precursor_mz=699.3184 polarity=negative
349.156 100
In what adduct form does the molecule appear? [2M-H]-. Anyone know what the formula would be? C21H22N2O3. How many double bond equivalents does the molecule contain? 12. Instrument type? Bruker timsTOF Pro 2. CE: 20 eV. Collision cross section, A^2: 263.4.
